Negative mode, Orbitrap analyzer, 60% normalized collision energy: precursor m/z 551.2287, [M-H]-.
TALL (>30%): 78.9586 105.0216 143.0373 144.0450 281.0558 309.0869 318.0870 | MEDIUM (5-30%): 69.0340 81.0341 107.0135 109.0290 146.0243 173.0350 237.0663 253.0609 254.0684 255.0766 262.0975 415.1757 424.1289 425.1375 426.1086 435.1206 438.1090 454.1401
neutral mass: 552.2373
precursor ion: C32H31N4O5-
fragments: 309.0869 C17H13N2O4-, 281.0558 C15H9N2O4-, 144.0450 C9H6NO-
formula: C32H32N4O5
rdbe: 19
groups: amide; tertiary amine; benzene ring; pyridine; pyrrolidine
smiles: Cc1ccc(NC(=O)c2ccc3c(c2)OCCO3)cc1NC(=O)c1ccc2nc(OCCN3CCCC3)ccc2c1
